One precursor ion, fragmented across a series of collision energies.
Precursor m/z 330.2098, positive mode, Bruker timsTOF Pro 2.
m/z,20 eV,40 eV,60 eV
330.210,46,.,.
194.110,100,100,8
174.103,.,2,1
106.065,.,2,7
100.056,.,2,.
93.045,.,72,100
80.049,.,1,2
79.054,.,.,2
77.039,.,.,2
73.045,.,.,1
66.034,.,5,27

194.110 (C10H13FN3+) is most intense at low collision energy but is overtaken by 93.045 (C5H5N2+) at high collision energy.
Question: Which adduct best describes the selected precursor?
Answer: [M+H]+
Question: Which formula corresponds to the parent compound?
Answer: C18H24FN5
Question: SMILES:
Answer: Cc1cccnc1CN(C)CC1CC(F)CN1Cc1cncnc1
